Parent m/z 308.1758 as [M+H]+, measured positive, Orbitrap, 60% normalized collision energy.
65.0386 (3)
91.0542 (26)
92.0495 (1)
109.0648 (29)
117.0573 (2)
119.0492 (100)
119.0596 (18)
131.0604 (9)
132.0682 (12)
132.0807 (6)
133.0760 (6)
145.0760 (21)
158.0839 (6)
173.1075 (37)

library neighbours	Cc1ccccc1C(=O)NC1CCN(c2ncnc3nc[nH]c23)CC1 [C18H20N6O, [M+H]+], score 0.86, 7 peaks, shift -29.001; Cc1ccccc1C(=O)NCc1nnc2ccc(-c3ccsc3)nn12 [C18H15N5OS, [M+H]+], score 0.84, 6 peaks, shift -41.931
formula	C19H21N3O
fragments	173.1075 C11H13N2+, 119.0492 C8H7O+, 91.0542 C7H7+
smiles	CCCn1c(CNC(=O)c2cccc(C)c2)nc2ccccc21
